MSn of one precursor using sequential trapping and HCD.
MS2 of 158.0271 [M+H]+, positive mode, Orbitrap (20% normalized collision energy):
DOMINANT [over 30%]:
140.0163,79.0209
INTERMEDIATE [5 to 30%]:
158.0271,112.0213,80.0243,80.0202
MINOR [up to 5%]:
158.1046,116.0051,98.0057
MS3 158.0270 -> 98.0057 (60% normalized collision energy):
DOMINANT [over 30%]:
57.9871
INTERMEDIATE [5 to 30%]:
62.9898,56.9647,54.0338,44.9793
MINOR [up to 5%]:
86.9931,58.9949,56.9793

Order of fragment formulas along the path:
C6H8NO2S+ -(C2H4O2)-> C4H4NS+
{"formula": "C6H7NO2S", "smiles": "OC(=O)CCc1nccs1", "name": "3-(2-Thiazolyl)propionic acid"}
